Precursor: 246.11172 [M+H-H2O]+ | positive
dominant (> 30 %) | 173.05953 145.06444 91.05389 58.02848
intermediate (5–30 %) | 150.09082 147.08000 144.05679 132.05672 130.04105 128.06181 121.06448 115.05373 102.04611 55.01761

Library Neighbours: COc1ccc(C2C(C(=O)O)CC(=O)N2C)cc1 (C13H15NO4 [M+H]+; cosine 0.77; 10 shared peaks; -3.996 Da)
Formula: C14H17NO4
Smiles: COc1ccc(C2C(C(=O)O)CCC(=O)N2C)cc1
Instrument: Orbitrap ID-X
Collision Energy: 60% (normalized)
